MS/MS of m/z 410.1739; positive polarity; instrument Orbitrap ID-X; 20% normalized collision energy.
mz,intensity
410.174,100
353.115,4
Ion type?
[M+H]+
Based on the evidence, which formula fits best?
C20H20FN7O2
Substructure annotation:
lactam; nitrile; benzene ring; pyrazole; pyrimidine; aryl fluoride
Write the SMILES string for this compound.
CCN1Cc2c(ccc(F)c2C#N)OC(C)CNC(=O)c2c(N)nn3ccc1nc23
Name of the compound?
elzovantinib
